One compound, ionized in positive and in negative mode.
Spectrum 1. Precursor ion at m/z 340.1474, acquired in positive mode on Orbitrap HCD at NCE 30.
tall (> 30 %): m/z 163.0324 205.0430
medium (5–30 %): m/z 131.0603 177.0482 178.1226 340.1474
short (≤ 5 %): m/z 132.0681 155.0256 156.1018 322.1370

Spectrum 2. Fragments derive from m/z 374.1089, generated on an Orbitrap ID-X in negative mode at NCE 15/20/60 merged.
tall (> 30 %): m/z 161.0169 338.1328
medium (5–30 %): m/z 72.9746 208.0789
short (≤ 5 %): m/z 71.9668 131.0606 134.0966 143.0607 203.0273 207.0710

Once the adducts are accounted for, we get 339.1401 from 340.1474 as [M+H]+; 339.1395 from 374.1089 as [M+Cl]-.
formula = C19H21N3OS
fragments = from the [M+Cl]- precursor, 338.1328 C19H20N3OS-; 208.0789 C11H14NOS-; 134.0966 C9H12N-; 131.0606 C8H7N2-; 72.9746 C2HOS-
smiles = Cc1cc(C)c(NC(=O)CSCc2nc3ccccc3[nH]2)c(C)c1
